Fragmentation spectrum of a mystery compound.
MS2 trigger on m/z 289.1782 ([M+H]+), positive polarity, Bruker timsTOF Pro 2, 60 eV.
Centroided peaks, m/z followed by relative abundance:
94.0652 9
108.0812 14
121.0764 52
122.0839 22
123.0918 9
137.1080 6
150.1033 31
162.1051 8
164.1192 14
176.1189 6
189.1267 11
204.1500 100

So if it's [M+H]+, the molecule itself is 289.1782 - 1.0073 = 288.1709 Da.
Accurate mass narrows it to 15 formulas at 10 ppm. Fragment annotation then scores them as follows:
C11H21FN6O2 -0.3 ppm, 98%
C12H25N4O2P -2.0 ppm, 62%
C14H20N6O +3.7 ppm, 100%
C18H24O3 -5.6 ppm, 60%
C11H24N6OS -8.0 ppm, 59%
The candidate C14H20N6O wins on explained fragment intensity; error +3.7 ppm, RDBE 8.
Main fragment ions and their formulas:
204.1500 C12H18N3+, loss of C2H3N3O
176.1189 C10H14N3+, loss of C4H7N3O
164.1192 C9H14N3+, loss of C5H7N3O
150.1033 C8H12N3+, loss of C6H9N3O
123.0918 C7H11N2+, loss of C7H10N4O
122.0839 C7H10N2+, loss of C7H11N4O
121.0764 C7H9N2+, loss of C7H12N4O
For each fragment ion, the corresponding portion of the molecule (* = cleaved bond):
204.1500 *CC1(*)CCN(c2cc(C)nc(CC)n2)C1
176.1189 *CCN(C*)c1cc(C)nc(CC)n1
123.0918 *c1cc(C)nc(CC)n1
122.0839 *c1cc(C)nc(CC)n1
Structure: CCc1nc(C)cc(N2CCC(O)(Cn3ccnn3)C2)n1 (C14H20N6O).
